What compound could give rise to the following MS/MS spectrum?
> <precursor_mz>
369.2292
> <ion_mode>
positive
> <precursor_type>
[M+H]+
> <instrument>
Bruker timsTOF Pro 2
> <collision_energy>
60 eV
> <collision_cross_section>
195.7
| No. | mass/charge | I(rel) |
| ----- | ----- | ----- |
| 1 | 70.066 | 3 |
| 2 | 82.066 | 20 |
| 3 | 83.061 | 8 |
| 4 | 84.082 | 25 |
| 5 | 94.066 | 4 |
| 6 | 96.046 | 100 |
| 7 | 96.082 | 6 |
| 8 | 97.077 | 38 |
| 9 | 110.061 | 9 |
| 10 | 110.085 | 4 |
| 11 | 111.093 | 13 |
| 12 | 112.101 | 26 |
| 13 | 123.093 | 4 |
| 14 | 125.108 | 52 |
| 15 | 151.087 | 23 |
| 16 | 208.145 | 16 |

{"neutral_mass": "368.2212", "precursor_ion": "C21H29N4O2+", "fragments": "125.108 C7H13N2+; 112.101 C6H12N2+; 97.077 C5H9N2+; 96.046 C5H6NO+; 84.082 C5H10N+", "formula": "C21H28N4O2", "rdbe": "10", "groups": "amide, tertiary amine, benzene ring, piperazine", "smiles": "Cc1cc(CN2CCN(C(C)C(=O)N3CCc4ccccc4C3)CC2)on1"}
